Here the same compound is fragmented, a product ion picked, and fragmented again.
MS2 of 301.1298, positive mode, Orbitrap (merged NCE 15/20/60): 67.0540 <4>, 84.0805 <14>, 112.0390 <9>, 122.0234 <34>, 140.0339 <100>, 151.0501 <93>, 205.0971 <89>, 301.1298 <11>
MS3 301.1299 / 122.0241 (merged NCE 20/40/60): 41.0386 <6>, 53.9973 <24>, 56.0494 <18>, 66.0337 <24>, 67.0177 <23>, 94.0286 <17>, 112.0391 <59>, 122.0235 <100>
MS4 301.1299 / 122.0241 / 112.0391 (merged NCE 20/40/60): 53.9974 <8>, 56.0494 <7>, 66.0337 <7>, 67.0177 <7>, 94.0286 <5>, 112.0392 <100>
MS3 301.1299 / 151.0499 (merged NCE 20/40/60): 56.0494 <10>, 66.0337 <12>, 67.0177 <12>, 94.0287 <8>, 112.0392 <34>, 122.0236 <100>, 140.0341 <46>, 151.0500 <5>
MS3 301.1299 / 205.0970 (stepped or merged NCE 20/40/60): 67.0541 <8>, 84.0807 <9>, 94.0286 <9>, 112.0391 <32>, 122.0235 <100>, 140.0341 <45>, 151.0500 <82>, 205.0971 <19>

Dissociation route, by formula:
C15H17N4O3+, minus C9H13N3O gives C6H4NO2+
C15H17N4O3+, minus C8H10N2O gives C7H7N2O2+
C15H17N4O3+, minus C4H4N2O gives C11H13N2O2+
ADDUCT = [M+H]+
FORMULA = C15H16N4O3
SMILES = O=C(c1ccc[nH]c1=O)N1CCC(Oc2cnccn2)CC1
